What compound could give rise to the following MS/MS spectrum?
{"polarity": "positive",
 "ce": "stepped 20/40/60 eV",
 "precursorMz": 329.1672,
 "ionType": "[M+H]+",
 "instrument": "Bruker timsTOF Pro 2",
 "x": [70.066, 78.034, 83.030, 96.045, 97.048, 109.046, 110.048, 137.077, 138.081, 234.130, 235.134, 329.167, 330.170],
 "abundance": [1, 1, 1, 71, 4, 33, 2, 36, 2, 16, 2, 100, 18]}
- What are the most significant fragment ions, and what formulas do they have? 234.130 C14H17FNO+; 137.077 C9H10F+; 109.046 C7H6F+
- Do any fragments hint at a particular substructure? 109.046 = fluorobenzyl
- Suggest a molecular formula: C19H21FN2O2
- Rings/DBs: 10
- Identify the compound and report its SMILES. CC(C)(C(=O)N1CCC(Oc2cccnc2)C1)c1cccc(F)c1
- Compound: 2-(3-fluorophenyl)-2-methyl-1-[3-(pyridin-3-yloxy)pyrrolidin-1-yl]propan-1-one
